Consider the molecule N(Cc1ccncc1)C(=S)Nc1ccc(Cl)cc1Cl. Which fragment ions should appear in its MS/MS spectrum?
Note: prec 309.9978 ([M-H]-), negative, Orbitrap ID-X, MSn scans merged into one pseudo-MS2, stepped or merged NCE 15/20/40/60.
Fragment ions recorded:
over 30%: 57.9756 [CNS-] 117.0458 149.0177 [C7H5N2S-] 159.9724 [C6H4Cl2N-] | 5 to 30%: 103.0300 123.9958 [C6H3ClN-] 181.9709 [C7H3ClN2S-] 274.0208 [C13H9ClN3S-] 276.0099 309.9983 [C13H10Cl2N3S-] | up to 5%: 148.0099 [C7H4N2S-] 167.9679 [C7H3ClNS-]
